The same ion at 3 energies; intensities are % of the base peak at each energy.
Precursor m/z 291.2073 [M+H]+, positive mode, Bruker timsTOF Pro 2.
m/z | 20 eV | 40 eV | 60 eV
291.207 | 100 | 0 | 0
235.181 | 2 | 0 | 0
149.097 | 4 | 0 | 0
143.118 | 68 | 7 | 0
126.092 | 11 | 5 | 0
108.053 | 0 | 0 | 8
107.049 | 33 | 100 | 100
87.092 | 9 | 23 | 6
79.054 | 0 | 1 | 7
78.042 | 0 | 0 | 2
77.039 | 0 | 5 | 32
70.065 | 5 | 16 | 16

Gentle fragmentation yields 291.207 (C17H27N2O2+) as the main ion, while stronger fragmentation makes 107.049 (C7H7O+) the main ion.
{"fragments": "143.118 C7H15N2O+; 126.092 C7H12NO+; 107.049 C7H7O+; 87.092 C4H11N2+; 77.039 C6H5+; 70.065 C4H8N+", "formula": "C17H26N2O2", "smiles": "c1cc(CCC(C)NC2CCN(C(=O)CC)C2)ccc1O", "name": "1-(3-{[4-(4-hydroxyphenyl)butan-2-yl]amino}pyrrolidin-1-yl)propan-1-one"}
